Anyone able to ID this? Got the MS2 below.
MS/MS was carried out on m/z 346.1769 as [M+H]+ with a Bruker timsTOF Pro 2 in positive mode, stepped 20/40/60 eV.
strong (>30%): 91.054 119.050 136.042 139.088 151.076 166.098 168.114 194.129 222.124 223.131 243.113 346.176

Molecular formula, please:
C18H23N3O4
Structure, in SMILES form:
COc1ccc(OC(C)C(=O)N2CCCC(c3nc(C)no3)C2)cc1
Compound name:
2-(4-methoxyphenoxy)-1-[3-(3-methyl-1,2,4-oxadiazol-5-yl)piperidin-1-yl]propan-1-one
